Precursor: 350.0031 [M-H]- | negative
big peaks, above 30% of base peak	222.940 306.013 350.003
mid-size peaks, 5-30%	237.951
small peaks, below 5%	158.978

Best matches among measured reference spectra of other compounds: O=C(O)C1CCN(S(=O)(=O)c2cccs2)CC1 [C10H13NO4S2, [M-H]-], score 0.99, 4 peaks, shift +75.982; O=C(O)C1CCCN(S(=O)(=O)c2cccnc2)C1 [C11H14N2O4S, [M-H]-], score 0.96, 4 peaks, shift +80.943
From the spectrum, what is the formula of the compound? C13H15Cl2NO4S
Composition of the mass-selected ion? C13H14Cl2NO4S-
Main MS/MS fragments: 306.013 C12H14Cl2NO2S-, 237.951 C7H6Cl2NO2S-, 222.940 C7H5Cl2O2S-
What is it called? 1-(4,5-dichloro-2-methylbenzenesulfonyl)piperidine-4-carboxylic acid
Resolved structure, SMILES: c1(S(=O)(=O)N2CCC(C(=O)O)CC2)cc(Cl)c(Cl)cc1C
Instrument: Bruker timsTOF Pro 2
Energy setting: 20 eV
Collision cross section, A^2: 178.8
